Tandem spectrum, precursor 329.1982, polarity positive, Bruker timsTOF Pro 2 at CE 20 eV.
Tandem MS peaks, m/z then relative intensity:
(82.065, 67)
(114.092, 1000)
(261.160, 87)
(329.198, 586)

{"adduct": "[M+H]+", "formula": "C18H24N4O2", "fragments": "261.160 C15H21N2O2+; 114.092 C6H12NO+; 82.065 C5H8N+", "smiles": "COC1CC(C(=O)NCc2ccccc2Cn2cccn2)N(C)C1"}
